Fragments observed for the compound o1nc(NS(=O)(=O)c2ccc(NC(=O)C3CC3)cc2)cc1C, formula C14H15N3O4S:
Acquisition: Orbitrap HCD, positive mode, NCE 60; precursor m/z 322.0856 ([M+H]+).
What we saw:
160.0754 0.192 C10H10NO+; 156.0112 0.274 C6H6NO2S+; 117.0570 0.336 C8H7N+; 108.0441 0.432; 93.0570 0.357 C6H7N+; 92.0491 0.352 C6H6N+; 69.0331 1.000 C4H5O+; 65.0382 0.407
